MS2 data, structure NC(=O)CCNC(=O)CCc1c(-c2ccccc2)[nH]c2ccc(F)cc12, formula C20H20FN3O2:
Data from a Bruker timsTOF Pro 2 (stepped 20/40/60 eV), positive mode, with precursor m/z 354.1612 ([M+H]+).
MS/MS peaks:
<mass_to_charge>224.088 197.077 196.069 337.136 204.081 223.080 222.072 177.071</mass_to_charge>
<I>100.0 10.9 8.0 6.0 5.8 5.4 4.9 3.8</I>
